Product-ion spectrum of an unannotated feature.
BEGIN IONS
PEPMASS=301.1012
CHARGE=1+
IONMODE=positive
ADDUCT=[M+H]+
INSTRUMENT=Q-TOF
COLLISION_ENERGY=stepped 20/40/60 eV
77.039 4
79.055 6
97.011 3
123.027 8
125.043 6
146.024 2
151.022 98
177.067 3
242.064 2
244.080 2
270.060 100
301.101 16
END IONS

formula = C16H16N2O2S
smiles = CNC(=O)c1cccc(NC(=O)c2cc3c(s2)CCC3)c1
